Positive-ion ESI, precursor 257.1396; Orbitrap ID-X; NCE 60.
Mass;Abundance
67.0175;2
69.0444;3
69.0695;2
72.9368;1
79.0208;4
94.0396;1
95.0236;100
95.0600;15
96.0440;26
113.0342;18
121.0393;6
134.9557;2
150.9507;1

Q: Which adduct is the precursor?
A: [M+H]+
Q: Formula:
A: C14H16N4O
Q: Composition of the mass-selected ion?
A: C14H17N4O+
Q: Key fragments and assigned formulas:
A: 121.0393 C6H5N2O+; 95.0600 C5H7N2+; 95.0236 C4H3N2O+
Q: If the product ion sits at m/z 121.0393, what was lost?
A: C8H12N2
Q: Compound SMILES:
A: O=C(Nc1ccncc1)c1ccnn1C1CCCC1
